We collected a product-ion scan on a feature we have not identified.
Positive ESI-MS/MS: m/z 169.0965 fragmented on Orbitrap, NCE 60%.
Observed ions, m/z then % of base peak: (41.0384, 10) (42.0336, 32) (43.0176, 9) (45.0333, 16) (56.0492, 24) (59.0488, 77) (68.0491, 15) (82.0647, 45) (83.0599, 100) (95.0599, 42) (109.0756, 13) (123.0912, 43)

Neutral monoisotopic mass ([M+H]+): 169.0965 - 1.0073 = 168.0892 Da
At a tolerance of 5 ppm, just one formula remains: C8H12N2O2, with -3.9 ppm error and an RDBE of 4.
The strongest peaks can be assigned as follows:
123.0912 C7H11N2+, loss of formic acid (or H2O + CO) (CH2O2)
109.0756 C6H9N2+, loss of C2H4O2
95.0599 C5H7N2+, loss of C3H6O2
83.0599 C4H7N2+, loss of C4H6O2
59.0488 C3H7O+, loss of C5H6N2O
45.0333 C2H5O+, loss of C6H8N2O
41.0384 C3H5+, loss of C5H8N2O2
Fragment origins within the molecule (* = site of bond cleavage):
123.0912 *C(C)(C)c1cnn(C)c1
83.0599 *c1cnn(C)c1
Conclusion: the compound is c1nn(C)cc1C(C)(C)C(=O)O, formula C8H12N2O2.
